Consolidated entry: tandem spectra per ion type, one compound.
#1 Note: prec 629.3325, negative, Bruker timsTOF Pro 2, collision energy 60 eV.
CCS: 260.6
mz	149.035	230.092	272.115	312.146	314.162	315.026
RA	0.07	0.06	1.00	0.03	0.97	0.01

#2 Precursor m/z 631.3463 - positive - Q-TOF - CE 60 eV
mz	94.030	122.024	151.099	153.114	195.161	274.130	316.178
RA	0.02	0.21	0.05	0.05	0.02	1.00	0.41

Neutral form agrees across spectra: 315.1699 from 629.3325 as [2M-H]-; 315.1695 from 631.3463 as [2M+H]+.
1. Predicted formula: C16H21N5O2
2. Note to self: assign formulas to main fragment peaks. from the [2M-H]- precursor, 314.162 C16H20N5O2-, 272.115 C13H14N5O2-, 149.035 C7H5N2O2-
3. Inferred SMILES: CC(C)n1cnnc1C1CCN(C(=O)c2cncc(O)c2)CC1
4. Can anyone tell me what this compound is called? 5-{4-[4-(propan-2-yl)-4H-1,2,4-triazol-3-yl]piperidine-1-carbonyl}pyridin-3-ol
